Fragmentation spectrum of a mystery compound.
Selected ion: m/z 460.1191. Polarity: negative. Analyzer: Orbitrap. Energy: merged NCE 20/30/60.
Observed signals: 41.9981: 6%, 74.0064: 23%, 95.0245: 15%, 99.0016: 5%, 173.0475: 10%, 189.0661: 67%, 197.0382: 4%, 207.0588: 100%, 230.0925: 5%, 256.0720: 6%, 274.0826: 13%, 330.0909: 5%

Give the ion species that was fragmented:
[M-H]-
MolecularFormula:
C21H23N3O7S
Predicted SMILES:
C(=O)(NC1C(=O)N2C1SC(C)(C)C2C(=O)OCc1oc(=O)oc1C)C(N)c1ccccc1
Compound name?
Lenampicillin
